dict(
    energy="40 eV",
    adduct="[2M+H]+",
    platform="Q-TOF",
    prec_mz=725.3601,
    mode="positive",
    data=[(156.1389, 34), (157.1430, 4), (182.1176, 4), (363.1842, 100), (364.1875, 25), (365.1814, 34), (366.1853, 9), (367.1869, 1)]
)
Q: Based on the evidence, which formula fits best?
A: C20H27ClN2O2
Q: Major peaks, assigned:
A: 363.1842 C20H28ClN2O2+, 182.1176 C10H16NO2+, 156.1389 C9H18NO+
Q: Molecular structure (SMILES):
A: COCC1(C2CCC2)CN(C(=O)NC2CC(c3cccc(Cl)c3)C2)C1
Q: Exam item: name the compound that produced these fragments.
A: 3-cyclobutyl-3-(methoxymethyl)-N-[(1r,3r)-3-(3-chlorophenyl)cyclobutyl]azetidine-1-carboxamide
